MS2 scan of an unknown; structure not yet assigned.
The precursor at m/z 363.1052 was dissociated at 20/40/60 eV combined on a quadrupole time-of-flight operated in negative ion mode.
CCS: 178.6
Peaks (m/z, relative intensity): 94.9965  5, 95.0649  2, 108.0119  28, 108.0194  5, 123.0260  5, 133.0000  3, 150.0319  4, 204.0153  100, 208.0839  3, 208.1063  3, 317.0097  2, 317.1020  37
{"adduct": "[M+HCOO]-", "precursor_ion": "C14H23N2O5S2-", "formula": "C13H22N2O3S2", "rdbe": "4", "smiles": "CN(C)S(=O)(=O)c1ccc(CCNC(=O)C(C)(C)C)s1"}
